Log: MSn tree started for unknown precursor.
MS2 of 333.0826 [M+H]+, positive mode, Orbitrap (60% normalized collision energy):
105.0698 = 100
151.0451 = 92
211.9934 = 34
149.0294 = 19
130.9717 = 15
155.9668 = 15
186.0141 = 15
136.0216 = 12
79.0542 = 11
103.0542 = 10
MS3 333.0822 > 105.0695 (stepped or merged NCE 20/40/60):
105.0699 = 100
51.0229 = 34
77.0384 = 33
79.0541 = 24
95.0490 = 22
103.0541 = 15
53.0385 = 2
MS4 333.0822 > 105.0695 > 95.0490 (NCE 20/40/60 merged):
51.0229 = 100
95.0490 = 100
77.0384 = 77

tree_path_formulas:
C17H18ClN2OS+ -(C9H9ClN2OS)-> C8H9+
Formula:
C17H17ClN2OS
Write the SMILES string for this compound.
CCn1c(C(=O)NCCc2ccccc2)cc2sc(Cl)cc21
Name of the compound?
2-chloro-4-ethyl-N-(2-phenylethyl)-4H-thieno[3,2-b]pyrrole-5-carboxamide
